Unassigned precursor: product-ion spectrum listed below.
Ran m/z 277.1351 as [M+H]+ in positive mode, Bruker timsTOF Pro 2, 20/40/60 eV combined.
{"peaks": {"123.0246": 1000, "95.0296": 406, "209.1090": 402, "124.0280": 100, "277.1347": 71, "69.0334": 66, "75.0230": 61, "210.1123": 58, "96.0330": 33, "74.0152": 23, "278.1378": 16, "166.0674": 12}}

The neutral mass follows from [M+H]+ as 277.1351 - 1.0073 = 276.1278 Da.
Of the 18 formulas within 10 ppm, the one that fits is C15H17FN2O2 (+1.5 ppm, RDBE 8).
Can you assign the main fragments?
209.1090 C11H14FN2O+, loss of C4H4O
123.0246 C7H4FO+, loss of C8H14N2O
95.0296 C6H4F+, loss of C9H14N2O2
75.0230 C6H3+, loss of C9H15FN2O2
69.0334 C4H5O+, loss of C11H13FN2O
Substructure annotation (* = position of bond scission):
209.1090 *N1CCN(C(=O)c2ccc(F)cc2)CC1
123.0246 *C(=O)c1ccc(F)cc1
95.0296 *c1ccc(F)cc1
75.0230 *c1ccc(*)cc1
Pretty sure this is O=C(c1ccc(F)cc1)N1CCN(C(=O)C2CC2)CC1 - formula checks out as C15H17FN2O2.
